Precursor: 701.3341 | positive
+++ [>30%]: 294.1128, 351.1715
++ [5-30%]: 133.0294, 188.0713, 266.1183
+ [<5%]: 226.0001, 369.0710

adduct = [2M+H]+
formula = C21H22N2O3
fragments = 351.1715 C21H23N2O3+, 294.1128 C18H16NO3+, 133.0294 C8H5O2+
name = N-cyclopropyl-3-(2,6-dimethyl-3,4-dihydro-2H-1,4-benzoxazine-4-carbonyl)benzamide
smiles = Cc1ccc2c(c1)N(C(=O)c1cccc(C(=O)NC3CC3)c1)CC(C)O2
instrument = Bruker timsTOF Pro 2
collision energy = 20/40/60 eV combined
ccs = 255.0
